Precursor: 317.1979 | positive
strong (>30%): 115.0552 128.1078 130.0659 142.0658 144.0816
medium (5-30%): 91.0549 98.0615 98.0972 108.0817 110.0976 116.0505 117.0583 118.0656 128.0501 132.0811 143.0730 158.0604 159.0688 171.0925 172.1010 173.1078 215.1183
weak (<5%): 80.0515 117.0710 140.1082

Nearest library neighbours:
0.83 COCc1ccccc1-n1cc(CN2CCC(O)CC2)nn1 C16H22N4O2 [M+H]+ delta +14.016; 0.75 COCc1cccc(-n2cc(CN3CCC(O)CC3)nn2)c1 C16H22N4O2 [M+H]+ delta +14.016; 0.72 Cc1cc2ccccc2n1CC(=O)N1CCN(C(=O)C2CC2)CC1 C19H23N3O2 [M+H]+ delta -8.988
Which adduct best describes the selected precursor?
[M+H]+
Formulas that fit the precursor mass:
C10H24N10S (0.0 ppm), C14H25FN4O3 (-1.4 ppm), C8H26FN8O2P (+1.9 ppm), C17H24N4O2 (+2.2 ppm); 18 CHNOPSFCl formulas within 10 ppm
Neutral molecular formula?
C17H24N4O2
Are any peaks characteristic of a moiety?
91.0549 = benzyl/tropylium
Contained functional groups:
methoxy; tertiary amine; benzene ring; morpholine
Output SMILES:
COCc1ccccc1-n1cc(CN2CC(C)OC(C)C2)nn1
Instrument:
Bruker timsTOF Pro 2
Energy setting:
40 eV
CCS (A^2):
178.8
